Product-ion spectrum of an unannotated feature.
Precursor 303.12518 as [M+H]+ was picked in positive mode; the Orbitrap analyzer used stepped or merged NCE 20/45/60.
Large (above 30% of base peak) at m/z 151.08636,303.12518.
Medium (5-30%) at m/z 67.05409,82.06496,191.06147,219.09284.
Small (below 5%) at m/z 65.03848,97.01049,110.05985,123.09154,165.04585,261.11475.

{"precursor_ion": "C15H16FN4O2+", "fragments": "261.11475 C13H14FN4O+, 219.09284 C12H12FN2O+, 191.06147 C10H8FN2O+, 165.04585 C8H6FN2O+, 151.08636 C8H11N2O+, 123.09154 C7H11N2+, 82.06496 C5H8N+, 67.05409 C5H7+", "formula": "C15H15FN4O2", "rdbe": "10", "smiles": "C1CCC(c2nnc(C)o2)CN1c1nc2ccc(F)cc2o1"}
